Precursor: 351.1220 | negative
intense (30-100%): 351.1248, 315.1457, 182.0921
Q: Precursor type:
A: [M+Cl]-
Q: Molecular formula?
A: C16H20N4O3
Q: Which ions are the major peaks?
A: 315.1457 C16H19N4O3-
Q: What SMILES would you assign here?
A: CCOc1ncc(NC(=O)Nc2ccccc2C)c(OCC)n1
Q: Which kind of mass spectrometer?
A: Orbitrap ID-X
Q: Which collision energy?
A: NCE 15%
